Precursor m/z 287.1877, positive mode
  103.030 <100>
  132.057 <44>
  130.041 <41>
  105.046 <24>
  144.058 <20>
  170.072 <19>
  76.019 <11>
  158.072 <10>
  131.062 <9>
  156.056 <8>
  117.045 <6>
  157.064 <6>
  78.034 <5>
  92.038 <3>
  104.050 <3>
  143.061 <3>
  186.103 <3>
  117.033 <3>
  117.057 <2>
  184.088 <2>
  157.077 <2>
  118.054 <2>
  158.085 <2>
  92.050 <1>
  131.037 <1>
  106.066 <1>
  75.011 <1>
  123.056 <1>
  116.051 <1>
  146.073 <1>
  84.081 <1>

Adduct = [M+H]+
Neutral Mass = 286.1794
Formula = C16H22N4O
Smiles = CC1CN(C2CCN(c3ccc(C#N)nc3)CC2)CCO1
Instrument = Bruker timsTOF Pro 2
Collision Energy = 60 eV
Ccs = 176.4
